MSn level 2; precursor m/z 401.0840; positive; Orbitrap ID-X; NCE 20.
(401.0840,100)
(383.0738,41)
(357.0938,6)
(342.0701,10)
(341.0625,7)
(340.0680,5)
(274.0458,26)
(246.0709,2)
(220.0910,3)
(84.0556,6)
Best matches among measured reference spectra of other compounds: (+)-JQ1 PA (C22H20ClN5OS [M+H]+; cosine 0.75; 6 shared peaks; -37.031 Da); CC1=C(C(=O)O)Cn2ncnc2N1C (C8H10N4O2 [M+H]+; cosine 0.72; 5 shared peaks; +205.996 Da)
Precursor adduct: [M+H]+
Empirical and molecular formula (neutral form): C19H17ClN4O2S
Can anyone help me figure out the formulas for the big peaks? 383.0738 C19H16ClN4OS+; 357.0938 C18H18ClN4S+; 341.0625 C17H14ClN4S+; 274.0458 C15H13ClNS+; 84.0556 C3H6N3+
DBE: 13
Propose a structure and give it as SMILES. Cc1sc2c(c1C)C(c1ccc(Cl)cc1)=NC(CC(=O)O)c1nnc(C)n1-2
